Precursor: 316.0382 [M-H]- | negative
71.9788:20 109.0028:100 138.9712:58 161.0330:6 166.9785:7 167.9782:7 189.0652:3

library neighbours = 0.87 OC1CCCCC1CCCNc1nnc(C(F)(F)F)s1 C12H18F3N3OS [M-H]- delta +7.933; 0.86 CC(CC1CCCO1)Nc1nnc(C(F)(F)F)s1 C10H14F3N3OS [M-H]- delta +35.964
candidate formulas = C8H16ClN3O6S (+2.0 ppm), C12H10F3N3O2S (+2.8 ppm), C10H21ClNO2PS2 (+4.7 ppm), C13H11F3NO3P (+8.2 ppm); 73 CHNOPSFCl formulas within 10 ppm
formula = C12H10F3N3O2S
rdbe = 8
smiles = FC(F)(F)c1nnc(NCc2ccc3c(c2)OCCO3)s1
instrument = Bruker timsTOF Pro 2
collision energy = 60 eV
ccs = 169.6
